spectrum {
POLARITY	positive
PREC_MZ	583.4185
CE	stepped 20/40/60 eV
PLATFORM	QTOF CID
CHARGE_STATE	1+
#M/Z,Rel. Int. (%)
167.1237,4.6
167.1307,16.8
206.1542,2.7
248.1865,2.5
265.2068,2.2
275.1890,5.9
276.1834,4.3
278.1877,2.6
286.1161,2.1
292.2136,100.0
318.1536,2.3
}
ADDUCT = [2M+H]+
FORMULA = C15H25N5O
PRECURSOR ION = C30H51N10O2+
RDBE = 6
SMILES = n1cnn(CC2CCCN(C(=O)C3CCCC(N)C3)C2)c1
NAME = 3-{3-[(1H-1,2,4-triazol-1-yl)methyl]piperidine-1-carbonyl}cyclohexan-1-amine
